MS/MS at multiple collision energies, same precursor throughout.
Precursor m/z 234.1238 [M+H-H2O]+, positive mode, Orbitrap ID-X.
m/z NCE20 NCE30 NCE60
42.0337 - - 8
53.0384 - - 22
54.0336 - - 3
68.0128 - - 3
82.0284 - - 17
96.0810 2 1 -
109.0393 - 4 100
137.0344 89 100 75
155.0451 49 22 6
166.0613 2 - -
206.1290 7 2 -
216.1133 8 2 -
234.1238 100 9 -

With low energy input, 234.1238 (C12H16N3O2+) is the prominent product ion; with high energy input, 109.0393 (C5H5N2O+) is.
1. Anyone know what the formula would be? C12H17N3O3
2. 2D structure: CC1CCN(C(=O)c2c(C(=O)O)cnn2C)CC1
